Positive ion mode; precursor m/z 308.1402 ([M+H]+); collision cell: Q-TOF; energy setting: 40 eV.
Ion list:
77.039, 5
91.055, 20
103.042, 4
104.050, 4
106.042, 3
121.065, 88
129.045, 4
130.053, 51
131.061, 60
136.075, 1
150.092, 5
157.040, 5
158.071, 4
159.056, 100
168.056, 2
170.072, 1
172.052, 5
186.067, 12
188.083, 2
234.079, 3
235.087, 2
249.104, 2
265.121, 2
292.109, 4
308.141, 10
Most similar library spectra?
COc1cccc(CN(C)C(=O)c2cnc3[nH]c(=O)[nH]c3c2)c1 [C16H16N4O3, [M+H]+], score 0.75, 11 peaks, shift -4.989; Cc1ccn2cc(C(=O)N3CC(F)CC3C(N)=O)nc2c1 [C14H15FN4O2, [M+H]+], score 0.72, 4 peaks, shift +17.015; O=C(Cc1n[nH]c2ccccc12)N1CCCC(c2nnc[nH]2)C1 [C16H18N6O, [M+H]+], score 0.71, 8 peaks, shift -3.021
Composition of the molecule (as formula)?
C18H17N3O2
Which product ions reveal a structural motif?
91.055 = benzyl/tropylium; 77.039 = phenyl
Report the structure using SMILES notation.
COc1cccc(CN(C)C(=O)c2ccnc3ccncc23)c1
